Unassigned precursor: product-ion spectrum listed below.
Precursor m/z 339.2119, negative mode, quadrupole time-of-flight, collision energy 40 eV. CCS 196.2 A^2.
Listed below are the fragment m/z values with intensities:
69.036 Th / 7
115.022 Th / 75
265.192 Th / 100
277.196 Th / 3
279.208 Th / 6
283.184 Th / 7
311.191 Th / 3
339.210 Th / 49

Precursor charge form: [M-H]-. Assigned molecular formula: C18H32N2O2S. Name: N-[1-(cyclohexylmethyl)piperidin-4-yl]-4-hydroxythiane-4-carboxamide. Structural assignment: O=C(NC1CCN(CC2CCCCC2)CC1)C1(O)CCSCC1.
